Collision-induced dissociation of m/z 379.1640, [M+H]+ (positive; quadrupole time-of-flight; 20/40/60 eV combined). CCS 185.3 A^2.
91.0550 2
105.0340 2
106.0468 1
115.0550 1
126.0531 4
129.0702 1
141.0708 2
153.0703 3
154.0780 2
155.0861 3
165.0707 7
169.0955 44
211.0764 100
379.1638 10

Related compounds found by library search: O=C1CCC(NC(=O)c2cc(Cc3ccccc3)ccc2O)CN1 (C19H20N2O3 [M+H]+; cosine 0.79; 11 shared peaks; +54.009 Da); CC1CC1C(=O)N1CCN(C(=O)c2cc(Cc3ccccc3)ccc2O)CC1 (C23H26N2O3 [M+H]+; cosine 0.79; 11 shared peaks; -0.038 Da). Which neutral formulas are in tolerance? C20H21F3N2O2 (+3.2 ppm), C17H28ClFN2O2S (+6.1 ppm), C10H25F3N8S2 (-7.5 ppm); 100 CHNOPSFCl formulas within 10 ppm. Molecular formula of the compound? C20H21F3N2O2. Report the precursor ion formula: C20H22F3N2O2+. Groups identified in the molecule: amide; phenol; tertiary amine; benzene ring; piperazine; trifluoromethyl. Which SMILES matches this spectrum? O=C(c1cc(Cc2ccccc2)ccc1O)N1CCN(CC(F)(F)F)CC1.
